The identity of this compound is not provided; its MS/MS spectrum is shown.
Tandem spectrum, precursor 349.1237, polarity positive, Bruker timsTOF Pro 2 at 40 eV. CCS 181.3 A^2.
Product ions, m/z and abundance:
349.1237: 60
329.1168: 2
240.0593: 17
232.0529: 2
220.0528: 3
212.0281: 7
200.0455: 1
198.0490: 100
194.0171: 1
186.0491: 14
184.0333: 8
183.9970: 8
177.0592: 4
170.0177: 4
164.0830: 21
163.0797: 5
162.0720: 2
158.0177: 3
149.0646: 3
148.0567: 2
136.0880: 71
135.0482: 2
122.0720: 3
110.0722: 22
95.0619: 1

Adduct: [M+H]+
Neutral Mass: 348.1153
Precursor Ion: C17H19ClFN4O+
Fragments: 240.0593 C12H12ClFNO+; 212.0281 C10H8ClFNO+; 198.0490 C10H10ClFN+; 186.0491 C9H10ClFN+; 184.0333 C9H8ClFN+; 183.9970 C8H4ClFNO+; 170.0177 C8H6ClFN+; 163.0797 C10H10FN+
Formula: C17H18ClFN4O
Rdbe: 10
Groups: amide, benzene ring, aryl fluoride, aryl chloride
Smiles: N1(C(=O)C2CCc3nc(C)nn3C2)CCCc2cc(Cl)cc(F)c21
